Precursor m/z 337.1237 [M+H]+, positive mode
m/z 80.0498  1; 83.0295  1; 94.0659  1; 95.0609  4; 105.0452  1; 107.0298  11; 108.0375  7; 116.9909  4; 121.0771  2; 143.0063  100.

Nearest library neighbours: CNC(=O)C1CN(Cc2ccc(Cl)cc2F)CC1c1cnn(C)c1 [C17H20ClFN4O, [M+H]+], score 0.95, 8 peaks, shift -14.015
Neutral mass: 336.1153
Candidate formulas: C14H25O5PS (+1.2 ppm), C16H18ClFN4O (+3.3 ppm), C15H19F3O5 (-6.1 ppm), C12H24F3O3PS (+8.4 ppm); 75 CHNOPSFCl formulas within 10 ppm
Elemental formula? C16H18ClFN4O
What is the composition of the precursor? C16H19ClFN4O+
MS2 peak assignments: 143.0063 C7H5ClF+; 108.0375 C7H5F+; 107.0298 C7H4F+; 95.0609 C5H7N2+
Candidate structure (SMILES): Cn1cc(C2CN(Cc3c(F)cccc3Cl)CC2C(N)=O)cn1
Which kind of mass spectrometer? Bruker timsTOF Pro 2
CE: 60 eV
Collision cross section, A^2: 175.1
